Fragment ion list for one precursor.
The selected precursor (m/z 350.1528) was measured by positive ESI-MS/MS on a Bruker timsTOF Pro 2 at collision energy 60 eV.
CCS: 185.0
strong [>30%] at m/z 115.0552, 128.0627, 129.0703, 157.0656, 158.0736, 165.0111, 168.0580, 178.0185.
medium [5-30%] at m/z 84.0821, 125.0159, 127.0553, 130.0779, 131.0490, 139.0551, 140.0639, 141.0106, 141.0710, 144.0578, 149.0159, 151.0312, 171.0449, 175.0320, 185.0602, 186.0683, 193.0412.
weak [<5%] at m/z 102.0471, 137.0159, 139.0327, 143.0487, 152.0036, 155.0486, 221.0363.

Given [M+H]+, one obtains M = 350.1528 - 1.0073 = 349.1455 Da.
Formula: C19H24ClNO3, +3.0 ppm, RDBE 8 (one of 59 candidates at 10 ppm).
Subformula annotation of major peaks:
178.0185 C10H7ClO+, loss of C9H18NO2
171.0449 C11H7O2+, loss of C8H18ClNO
165.0111 C9H6ClO+, loss of C10H19NO2
157.0656 C11H9O+, loss of C8H16ClNO2
129.0703 C10H9+, loss of C9H16ClNO3
128.0627 C10H8+, loss of C9H17ClNO3
115.0552 C9H7+, loss of C10H18ClNO3
Observed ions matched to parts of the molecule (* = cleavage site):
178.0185 *CC1(*)CCOc2ccc(Cl)cc21
165.0111 *C1(*)CCOc2ccc(Cl)cc21
157.0656 *c1ccc2c(c1)C1(CCO2)CC1*
Final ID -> CCOC1CCN(C(=O)C2CC23CCOc2ccc(Cl)cc23)CC1 | C19H24ClNO3
